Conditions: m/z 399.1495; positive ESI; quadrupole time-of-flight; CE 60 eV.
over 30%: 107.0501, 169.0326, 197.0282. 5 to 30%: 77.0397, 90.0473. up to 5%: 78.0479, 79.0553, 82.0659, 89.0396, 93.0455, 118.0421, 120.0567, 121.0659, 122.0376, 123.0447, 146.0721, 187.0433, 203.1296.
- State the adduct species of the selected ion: [M+H]+
- Determine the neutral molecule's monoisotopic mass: 398.1413
- What's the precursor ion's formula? C20H23N4O3S+
- For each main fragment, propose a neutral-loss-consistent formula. 197.0282 C9H9O3S+; 169.0326 C8H9O2S+; 90.0473 C7H6+
- Can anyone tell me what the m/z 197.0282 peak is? C9H9O3S+
- Which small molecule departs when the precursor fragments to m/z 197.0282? C11H14N4
- Key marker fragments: 77.0397 = phenyl
- What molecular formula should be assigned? C20H22N4O3S
- Rings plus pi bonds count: 12
- Which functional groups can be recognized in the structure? amide, benzene ring, pyridine, piperidine
- Proposed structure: Cc1ccc(S(C)(=O)=O)cc1C(=O)N1CCC(c2nnc3ccccn23)CC1
